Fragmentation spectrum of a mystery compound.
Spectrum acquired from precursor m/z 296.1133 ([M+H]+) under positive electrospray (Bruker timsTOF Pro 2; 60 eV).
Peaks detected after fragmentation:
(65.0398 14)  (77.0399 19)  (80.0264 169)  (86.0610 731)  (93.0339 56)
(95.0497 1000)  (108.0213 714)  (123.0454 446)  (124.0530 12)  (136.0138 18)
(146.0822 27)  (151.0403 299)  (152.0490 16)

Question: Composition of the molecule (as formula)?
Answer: C14H17NO6
Question: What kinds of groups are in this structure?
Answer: carboxylic acid, amide, phenol, methoxy, benzene ring, morpholine
Question: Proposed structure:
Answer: COc1ccc(O)c(C(=O)N2CCOCC2CC(=O)O)c1
